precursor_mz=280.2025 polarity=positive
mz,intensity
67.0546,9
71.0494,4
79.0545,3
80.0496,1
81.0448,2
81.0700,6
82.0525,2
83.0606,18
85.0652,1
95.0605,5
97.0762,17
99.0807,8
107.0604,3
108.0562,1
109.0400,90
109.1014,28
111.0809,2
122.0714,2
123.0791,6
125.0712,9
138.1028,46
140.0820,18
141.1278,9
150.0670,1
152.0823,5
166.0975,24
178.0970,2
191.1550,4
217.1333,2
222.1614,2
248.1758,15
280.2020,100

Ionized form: [M+H]+. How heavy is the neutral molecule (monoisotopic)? 279.1947. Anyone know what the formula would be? C15H25N3O2. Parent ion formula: C15H26N3O2+. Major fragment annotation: 248.1758 C14H22N3O+, 166.0975 C8H12N3O+, 141.1278 C9H17O+, 140.0820 C6H10N3O+, 138.1028 C7H12N3+, 109.1014 C8H13+, 109.0400 C5H5N2O+, 83.0606 C4H7N2+. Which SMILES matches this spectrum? CCC1(CC)C(OC)CC1N(C)C(=O)c1ccnn1C. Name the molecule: N-(2,2-diethyl-3-methoxycyclobutyl)-N,1-dimethyl-1H-pyrazole-5-carboxamide. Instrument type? Bruker timsTOF Pro 2. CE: stepped 20/40/60 eV. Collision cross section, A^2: 170.8.
